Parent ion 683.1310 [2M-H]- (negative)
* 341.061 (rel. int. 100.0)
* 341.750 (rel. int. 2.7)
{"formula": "C14H15FN2O5S", "instrument": "Bruker timsTOF Pro 2", "collision_energy": "20 eV", "ccs": "236.4"}
